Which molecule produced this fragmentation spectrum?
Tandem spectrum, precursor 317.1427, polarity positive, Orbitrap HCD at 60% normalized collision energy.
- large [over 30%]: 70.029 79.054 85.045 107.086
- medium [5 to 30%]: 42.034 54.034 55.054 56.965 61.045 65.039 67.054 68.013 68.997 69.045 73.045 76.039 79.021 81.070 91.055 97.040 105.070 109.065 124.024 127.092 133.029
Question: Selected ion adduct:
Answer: [M+H]+
Question: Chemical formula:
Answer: C13H18F2N4O3
Question: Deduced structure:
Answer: CC(NC(=O)c1cn(CC(=O)O)nn1)C1CCC(F)(F)CC1
